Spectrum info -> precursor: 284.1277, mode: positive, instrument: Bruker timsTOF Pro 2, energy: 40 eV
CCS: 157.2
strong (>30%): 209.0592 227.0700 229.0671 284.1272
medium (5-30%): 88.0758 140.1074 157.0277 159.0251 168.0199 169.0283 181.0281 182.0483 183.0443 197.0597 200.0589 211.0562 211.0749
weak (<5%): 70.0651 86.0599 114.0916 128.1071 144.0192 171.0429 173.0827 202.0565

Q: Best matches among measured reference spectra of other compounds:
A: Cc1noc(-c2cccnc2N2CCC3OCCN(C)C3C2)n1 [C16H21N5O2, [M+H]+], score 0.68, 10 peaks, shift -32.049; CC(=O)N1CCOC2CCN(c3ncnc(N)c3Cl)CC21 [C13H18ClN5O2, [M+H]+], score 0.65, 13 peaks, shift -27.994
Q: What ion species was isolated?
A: [M+H]+
Q: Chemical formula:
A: C12H18ClN5O
Q: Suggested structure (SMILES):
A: C1CN(c2ncnc(N)c2Cl)CC2C1OCCN2C
Q: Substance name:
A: 5-chloro-6-{4-methyl-octahydro-2H-pyrido[4,3-b][1,4]oxazin-6-yl}pyrimidin-4-amine
